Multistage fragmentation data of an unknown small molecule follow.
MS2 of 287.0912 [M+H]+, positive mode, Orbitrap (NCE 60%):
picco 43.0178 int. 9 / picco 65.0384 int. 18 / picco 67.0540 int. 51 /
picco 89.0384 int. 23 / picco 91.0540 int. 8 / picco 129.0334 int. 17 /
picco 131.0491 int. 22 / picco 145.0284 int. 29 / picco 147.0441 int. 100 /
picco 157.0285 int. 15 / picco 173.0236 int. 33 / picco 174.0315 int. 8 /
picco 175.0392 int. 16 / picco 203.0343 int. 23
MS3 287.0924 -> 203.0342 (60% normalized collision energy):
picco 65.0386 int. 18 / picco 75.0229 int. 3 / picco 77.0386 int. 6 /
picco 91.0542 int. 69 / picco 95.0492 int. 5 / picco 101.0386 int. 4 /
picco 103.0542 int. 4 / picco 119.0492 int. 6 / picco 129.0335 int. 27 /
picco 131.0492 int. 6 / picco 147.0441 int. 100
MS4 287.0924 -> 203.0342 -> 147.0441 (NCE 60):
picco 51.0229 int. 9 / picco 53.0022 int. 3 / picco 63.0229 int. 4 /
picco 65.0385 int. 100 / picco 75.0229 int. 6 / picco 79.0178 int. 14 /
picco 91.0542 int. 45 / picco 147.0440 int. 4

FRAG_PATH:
C16H15O5+ -(C5H8O)-> C11H7O4+ -(C2O2)-> C9H7O2+
Which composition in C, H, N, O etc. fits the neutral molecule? C16H14O5
What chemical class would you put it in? Coumarins and derivatives / Furanocoumarins
Structural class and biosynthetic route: Shikimates and Phenylpropanoids / Coumarins
Any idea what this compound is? Heraclenin
Identify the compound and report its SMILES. CC1(C)OC1COc1c2occc2cc2ccc(=O)oc12
Has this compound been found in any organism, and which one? Prangos uloptera, Ammi majus, Stauranthus perforatus and 15 more
